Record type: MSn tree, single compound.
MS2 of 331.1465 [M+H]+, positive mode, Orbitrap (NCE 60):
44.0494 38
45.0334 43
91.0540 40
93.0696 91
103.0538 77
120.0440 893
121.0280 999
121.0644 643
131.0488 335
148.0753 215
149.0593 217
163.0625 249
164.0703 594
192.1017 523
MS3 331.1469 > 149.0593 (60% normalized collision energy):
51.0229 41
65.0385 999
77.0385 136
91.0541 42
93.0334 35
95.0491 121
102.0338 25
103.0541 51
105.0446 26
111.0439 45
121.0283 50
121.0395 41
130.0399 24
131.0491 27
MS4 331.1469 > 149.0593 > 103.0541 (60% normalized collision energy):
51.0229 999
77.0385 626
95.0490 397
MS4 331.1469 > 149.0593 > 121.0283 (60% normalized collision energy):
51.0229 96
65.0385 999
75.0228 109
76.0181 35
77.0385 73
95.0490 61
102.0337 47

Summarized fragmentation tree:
C18H23N2O2S+ -(C9H14N2S)-> C9H9O2+ -(CH2O2)-> C8H7+
C18H23N2O2S+ -(C9H14N2S)-> C9H9O2+ -(C2H4)-> C7H5O2+
Formula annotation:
C18H22N2O2S
Structure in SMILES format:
CCOc1ccccc1C(=O)NCCN1CCc2sccc2C1
